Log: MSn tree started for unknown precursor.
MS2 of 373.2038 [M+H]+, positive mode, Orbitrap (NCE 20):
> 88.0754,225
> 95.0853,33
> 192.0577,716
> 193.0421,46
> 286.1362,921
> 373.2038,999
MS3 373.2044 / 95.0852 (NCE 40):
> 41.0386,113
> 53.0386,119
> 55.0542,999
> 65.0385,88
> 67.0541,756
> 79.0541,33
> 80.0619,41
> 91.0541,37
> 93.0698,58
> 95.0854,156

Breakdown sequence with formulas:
C17H27F2N4O3+, minus C10H16F2N4O3 gives C7H11+
Formula: C17H26F2N4O3
Smiles: Cn1nc(C(=O)NCC2(N3CCOCC3)CCCCC2)cc1OC(F)F
Name: 5-(difluoromethoxy)-1-methyl-N-{[1-(morpholin-4-yl)cyclohexyl]methyl}-1H-pyrazole-3-carboxamide
